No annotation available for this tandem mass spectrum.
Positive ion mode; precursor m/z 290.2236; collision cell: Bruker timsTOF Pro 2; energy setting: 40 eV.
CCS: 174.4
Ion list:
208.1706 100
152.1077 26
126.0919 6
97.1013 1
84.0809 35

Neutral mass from [M+H]+: 290.2236 - 1.0073 = 289.2163 Da.
Mass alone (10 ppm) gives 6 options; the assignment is C17H27N3O, error +3.2 ppm, RDBE 6.
How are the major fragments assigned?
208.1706 C13H22NO+, loss of C4H6N2
152.1077 C9H14NO+, loss of C8H14N2
126.0919 C7H12NO+, loss of C10H16N2
84.0809 C5H10N+, loss of C12H18N2O
Which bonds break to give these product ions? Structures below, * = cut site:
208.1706 *CC1CCCN1C(=O)CC1CC(C)(C)C1
152.1077 *CN(*)C(=O)CC1CC(C)(C)C1
126.0919 *CC(=O)N1CCCC1C*
84.0809 *CC1CCCN1*
Result: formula C17H27N3O, SMILES Cc1nccn1CC1CCCN1C(=O)CC1CC(C)(C)C1
